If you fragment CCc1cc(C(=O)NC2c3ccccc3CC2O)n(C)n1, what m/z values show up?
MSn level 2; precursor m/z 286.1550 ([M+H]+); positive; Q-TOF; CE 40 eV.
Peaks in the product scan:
(83.061, 30)
(96.068, 3)
(105.070, 7)
(111.092, 93)
(115.055, 4)
(122.072, 4)
(130.066, 2)
(133.065, 12)
(137.072, 10)
(154.098, 100)
(158.061, 5)
(286.155, 4)
Ion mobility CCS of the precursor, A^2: 175.1
